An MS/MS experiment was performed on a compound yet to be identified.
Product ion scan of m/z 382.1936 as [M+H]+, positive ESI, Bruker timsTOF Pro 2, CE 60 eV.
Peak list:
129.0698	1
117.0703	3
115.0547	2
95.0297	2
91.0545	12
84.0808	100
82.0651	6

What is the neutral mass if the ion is [M+H]+? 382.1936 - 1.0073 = 381.1863 Da.
Elemental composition C22H24FN3O2 (+2.8 ppm, RDBE 12), picked from 61 formulas within 10 ppm.
Reading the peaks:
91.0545 C7H7+, loss of C15H18FN3O2; benzyl/tropylium
84.0808 C5H10N+, loss of C17H15FN2O2
82.0651 C5H8N+, loss of C17H17FN2O2
Substructures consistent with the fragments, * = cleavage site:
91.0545 *Cc1ccccc1
It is 3-[(4-fluorophenoxy)methyl]-5-{[2-(2-phenylethyl)pyrrolidin-1-yl]methyl}-1,2,4-oxadiazole, C22H24FN3O2; SMILES string Fc1ccc(OCc2noc(CN3CCCC3CCc3ccccc3)n2)cc1.
